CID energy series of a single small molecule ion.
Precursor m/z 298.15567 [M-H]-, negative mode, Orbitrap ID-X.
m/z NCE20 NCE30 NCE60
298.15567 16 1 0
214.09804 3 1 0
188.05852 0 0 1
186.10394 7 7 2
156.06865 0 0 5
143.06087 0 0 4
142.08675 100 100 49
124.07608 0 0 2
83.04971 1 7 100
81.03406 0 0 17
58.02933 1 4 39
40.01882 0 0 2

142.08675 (C7H12NO2-) is most intense at low collision energy but is overtaken by 83.04971 (C5H7O-) at high collision energy.
Top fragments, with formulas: 142.08675 C7H12NO2-; 83.04971 C5H7O-; 81.03406 C5H5O-; 58.02933 C2H4NO-. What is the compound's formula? C17H21N3O2. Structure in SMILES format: CN(Cc1cc(-c2ccccc2)n[nH]1)C(=O)C1(O)CCCC1.
